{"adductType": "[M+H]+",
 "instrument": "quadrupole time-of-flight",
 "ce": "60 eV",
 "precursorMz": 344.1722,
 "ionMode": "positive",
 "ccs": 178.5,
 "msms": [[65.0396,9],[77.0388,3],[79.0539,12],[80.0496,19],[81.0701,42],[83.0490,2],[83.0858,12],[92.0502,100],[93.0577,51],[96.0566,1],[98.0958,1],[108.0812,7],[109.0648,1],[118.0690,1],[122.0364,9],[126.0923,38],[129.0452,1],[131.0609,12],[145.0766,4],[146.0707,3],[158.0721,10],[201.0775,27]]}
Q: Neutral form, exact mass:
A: 343.1644
Q: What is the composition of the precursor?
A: C17H22N5O3+
Q: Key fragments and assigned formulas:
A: 201.0775 C10H9N4O+, 131.0609 C8H7N2+, 126.0923 C7H12NO+, 93.0577 C6H7N+, 92.0502 C6H6N+, 81.0701 C6H9+, 80.0496 C5H6N+, 79.0539 C6H7+
Q: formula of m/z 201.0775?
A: C10H9N4O+
Q: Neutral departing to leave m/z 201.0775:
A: C7H13NO2
Q: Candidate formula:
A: C17H21N5O3
Q: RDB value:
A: 10
Q: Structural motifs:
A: carboxylic acid; urea; pyridine; pyrazole
Q: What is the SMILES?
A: O=C(Nc1cnn(Cc2cccnc2)c1)NC1CCC(C(=O)O)CC1
